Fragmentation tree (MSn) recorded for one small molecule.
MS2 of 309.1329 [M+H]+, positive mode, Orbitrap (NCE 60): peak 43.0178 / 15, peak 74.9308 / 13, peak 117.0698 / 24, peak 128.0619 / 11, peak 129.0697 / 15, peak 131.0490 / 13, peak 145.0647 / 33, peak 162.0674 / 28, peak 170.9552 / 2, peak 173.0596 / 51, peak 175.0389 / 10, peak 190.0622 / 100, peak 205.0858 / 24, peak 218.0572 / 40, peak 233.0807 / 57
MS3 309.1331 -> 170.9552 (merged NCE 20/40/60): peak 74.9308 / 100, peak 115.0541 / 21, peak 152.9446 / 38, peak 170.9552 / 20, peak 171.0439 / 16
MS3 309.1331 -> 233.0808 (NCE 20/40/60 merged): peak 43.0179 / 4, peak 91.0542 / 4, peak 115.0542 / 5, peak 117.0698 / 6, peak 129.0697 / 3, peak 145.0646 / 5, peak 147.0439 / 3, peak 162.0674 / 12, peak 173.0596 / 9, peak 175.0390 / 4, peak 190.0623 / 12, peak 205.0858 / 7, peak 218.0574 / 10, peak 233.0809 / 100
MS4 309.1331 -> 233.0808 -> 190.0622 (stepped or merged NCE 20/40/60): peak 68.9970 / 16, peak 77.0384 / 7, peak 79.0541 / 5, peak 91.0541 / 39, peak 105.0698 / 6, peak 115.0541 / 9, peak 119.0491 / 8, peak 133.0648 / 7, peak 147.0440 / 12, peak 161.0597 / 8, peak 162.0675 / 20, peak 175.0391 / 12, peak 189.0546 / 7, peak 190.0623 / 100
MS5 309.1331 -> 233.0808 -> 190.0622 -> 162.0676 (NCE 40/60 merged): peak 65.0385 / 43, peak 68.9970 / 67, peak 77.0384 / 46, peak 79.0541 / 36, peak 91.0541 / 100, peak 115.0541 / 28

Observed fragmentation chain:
C16H21O6+ -(C3H8O2)-> C13H13O4+ -(C2H3O)-> C11H10O3+ -(CO)-> C10H10O2+
formula	C16H20O6
smiles	O=c1oc2cc(O)c(OC)cc2c(C)c1CCOCCOC
